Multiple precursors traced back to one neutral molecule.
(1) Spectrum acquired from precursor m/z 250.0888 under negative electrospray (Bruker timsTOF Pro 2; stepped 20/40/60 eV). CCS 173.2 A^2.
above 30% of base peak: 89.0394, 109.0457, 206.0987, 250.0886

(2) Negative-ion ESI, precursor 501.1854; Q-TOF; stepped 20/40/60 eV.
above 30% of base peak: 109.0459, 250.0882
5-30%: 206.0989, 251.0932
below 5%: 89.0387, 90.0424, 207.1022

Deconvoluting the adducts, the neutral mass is 251.0961 from 250.0888 as [M-H]-, 251.0963 from 501.1854 as [2M-H]-.
1. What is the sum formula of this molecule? C13H14FNO3
2. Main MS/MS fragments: from the [M-H]- precursor, 206.0987 C12H13FNO-; 109.0457 C7H6F-; 89.0394 C7H5-
3. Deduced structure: C1(C(=O)O)CCN(C(=O)c2ccc(C)cc2F)C1
4. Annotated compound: 1-(2-fluoro-4-methylbenzoyl)pyrrolidine-3-carboxylic acid
